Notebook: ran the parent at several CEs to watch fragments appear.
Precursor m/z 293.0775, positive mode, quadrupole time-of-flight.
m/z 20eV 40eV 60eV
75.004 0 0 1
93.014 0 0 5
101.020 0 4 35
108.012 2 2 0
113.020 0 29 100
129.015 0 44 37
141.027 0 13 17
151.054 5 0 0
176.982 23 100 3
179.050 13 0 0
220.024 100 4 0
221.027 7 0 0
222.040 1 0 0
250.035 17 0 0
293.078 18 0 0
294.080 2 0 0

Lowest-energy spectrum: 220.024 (C8H8F2NO2S+) on top. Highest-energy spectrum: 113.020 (C6H3F2+) on top.
Which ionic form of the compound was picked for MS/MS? [M+H]+
Assigned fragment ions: 250.035 C9H10F2NO3S+, 220.024 C8H8F2NO2S+, 176.982 C6H3F2O2S+, 113.020 C6H3F2+
Formula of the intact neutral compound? C11H14F2N2O3S
What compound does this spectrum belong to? N,N-dimethyl-2-(N-methyl-2,6-difluorobenzenesulfonamido)acetamide
What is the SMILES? CN(C)C(=O)CN(C)S(=O)(=O)c1c(F)cccc1F
